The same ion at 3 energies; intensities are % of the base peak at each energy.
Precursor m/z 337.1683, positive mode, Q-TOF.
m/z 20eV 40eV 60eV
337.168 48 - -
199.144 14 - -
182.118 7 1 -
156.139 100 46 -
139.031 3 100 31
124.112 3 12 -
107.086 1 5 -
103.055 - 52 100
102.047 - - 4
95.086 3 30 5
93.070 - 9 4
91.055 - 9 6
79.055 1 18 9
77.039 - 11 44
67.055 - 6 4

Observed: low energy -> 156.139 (C9H18NO+) base peak; high energy -> 103.055 (C8H7+) base peak.
1. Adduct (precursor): [M+H]+
2. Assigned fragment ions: 199.144 C10H19N2O2+, 156.139 C9H18NO+, 139.031 C8H8Cl+, 124.112 C8H14N+, 103.055 C8H7+, 95.086 C7H11+, 79.055 C6H7+, 77.039 C6H5+
3. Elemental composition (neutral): C18H25ClN2O2
4. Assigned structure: COCC1(C2CCC2)CN(C(=O)NC(C)c2cccc(Cl)c2)C1
